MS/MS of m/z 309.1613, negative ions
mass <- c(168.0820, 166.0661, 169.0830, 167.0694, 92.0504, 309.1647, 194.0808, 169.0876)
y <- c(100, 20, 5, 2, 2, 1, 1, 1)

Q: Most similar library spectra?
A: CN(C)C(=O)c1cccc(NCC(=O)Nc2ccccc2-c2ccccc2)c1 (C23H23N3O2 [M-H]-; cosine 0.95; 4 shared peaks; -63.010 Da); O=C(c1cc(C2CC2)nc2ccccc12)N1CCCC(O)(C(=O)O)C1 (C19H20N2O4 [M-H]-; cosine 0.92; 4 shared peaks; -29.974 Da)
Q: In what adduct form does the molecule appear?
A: [M-H]-
Q: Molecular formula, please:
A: C19H22N2O2
Q: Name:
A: N-[1-(oxolan-2-yl)ethyl]-2-(phenylamino)benzamide
Q: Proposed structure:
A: c1(C(=O)NC(C)C2CCCO2)ccccc1Nc1ccccc1
Q: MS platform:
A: Bruker timsTOF Pro 2
Q: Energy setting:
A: 40 eV
Q: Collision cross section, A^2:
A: 177.9
